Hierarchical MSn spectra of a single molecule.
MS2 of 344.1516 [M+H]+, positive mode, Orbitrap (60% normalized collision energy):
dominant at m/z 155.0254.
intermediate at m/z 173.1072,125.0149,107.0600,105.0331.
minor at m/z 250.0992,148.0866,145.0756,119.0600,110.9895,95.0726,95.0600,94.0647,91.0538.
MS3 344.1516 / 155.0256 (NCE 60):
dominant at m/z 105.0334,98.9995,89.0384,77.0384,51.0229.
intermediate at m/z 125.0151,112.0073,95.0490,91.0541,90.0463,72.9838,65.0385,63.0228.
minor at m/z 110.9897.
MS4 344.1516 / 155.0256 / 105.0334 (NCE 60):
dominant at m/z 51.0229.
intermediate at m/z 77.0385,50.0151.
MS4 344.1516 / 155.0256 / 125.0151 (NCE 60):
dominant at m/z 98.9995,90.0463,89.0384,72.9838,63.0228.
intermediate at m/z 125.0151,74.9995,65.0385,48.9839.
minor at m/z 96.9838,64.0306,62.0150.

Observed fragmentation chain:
C19H23ClN3O+, minus C11H15N3 gives C8H8ClO+, minus CH3Cl gives C7H5O+
C19H23ClN3O+, minus C11H15N3 gives C8H8ClO+, minus CH2O gives C7H6Cl+
Formula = C19H22ClN3O
Smiles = C1CN(Cc2cccc(OC)c2Cl)C2CN(c3ccccn3)CC12
Name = 2-{1-[(2-chloro-3-methoxyphenyl)methyl]-octahydropyrrolo[2,3-c]pyrrol-5-yl}pyridine
